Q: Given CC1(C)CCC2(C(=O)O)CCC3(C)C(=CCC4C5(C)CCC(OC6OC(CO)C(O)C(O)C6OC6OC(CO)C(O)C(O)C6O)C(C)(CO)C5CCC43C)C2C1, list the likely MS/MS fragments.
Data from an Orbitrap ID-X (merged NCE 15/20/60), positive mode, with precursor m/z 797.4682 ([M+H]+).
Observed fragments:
437.342 100 C30H45O2+
455.352 92 C30H47O3+
145.050 53 C6H9O4+
85.028 45 C4H5O2+
325.113 41 C12H21O10+
